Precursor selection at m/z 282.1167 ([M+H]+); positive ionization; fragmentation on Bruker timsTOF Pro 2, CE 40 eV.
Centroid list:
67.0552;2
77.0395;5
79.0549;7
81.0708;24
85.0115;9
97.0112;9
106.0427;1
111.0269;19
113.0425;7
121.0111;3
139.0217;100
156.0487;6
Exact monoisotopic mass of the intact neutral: 281.1086
Give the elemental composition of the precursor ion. C14H20NO3S+
Which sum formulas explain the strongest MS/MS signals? 139.0217 C7H7OS+; 111.0269 C6H7S+; 97.0112 C5H5S+; 85.0115 C4H5S+; 81.0708 C6H9+
State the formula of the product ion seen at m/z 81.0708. C6H9+
Q: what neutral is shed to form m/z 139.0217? C7H13NO2
MolecularFormula: C14H19NO3S
Anyone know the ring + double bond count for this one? 6
Functional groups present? carboxylic acid; amide; thiophene
Structure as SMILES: CCc1ccsc1C(=O)NC1CCC(C(=O)O)CC1
